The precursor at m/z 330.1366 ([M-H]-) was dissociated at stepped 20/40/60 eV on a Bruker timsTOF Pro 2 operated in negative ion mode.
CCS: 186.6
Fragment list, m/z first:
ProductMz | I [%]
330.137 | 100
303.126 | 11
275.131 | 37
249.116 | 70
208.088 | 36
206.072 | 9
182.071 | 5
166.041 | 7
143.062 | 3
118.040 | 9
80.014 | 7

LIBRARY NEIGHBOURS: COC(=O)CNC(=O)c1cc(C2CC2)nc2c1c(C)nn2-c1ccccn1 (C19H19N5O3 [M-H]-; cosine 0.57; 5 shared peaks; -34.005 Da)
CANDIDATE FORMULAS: C16H26FNOS2 (-0.3 ppm), C19H17N5O (+1.7 ppm), C16H18FN5O2 (-1.7 ppm), C10H20F3N5O4 (-8.6 ppm); 43 CHNOPSFCl formulas within 10 ppm
FORMULA: C19H17N5O
SMILES: n1c(C2CC2)cc(C(=O)NCC#C)c2c(C)nn(-c3ccccn3)c12
